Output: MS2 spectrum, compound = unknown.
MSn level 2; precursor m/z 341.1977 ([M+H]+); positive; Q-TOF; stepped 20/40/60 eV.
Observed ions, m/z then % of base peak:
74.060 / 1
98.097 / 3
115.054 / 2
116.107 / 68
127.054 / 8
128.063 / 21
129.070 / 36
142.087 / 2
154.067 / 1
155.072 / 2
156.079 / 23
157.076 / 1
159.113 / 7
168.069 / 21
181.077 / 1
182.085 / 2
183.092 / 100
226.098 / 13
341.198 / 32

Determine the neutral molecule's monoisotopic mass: 340.1899. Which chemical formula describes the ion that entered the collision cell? C19H25N4O2+. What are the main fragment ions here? 226.098 C13H12N3O+, 183.092 C12H11N2+, 168.069 C11H8N2+, 159.113 C7H15N2O2+, 116.107 C6H14NO+, 98.097 C6H12N+. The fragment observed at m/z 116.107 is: C6H14NO+. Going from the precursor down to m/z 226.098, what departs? C6H13NO. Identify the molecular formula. C19H24N4O2. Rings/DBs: 10. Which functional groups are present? urea, benzene ring, morpholine, pyrimidine. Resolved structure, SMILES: c1ncncc1-c1ccc(C(C)NC(=O)N2CCOC(C)C2C)cc1.
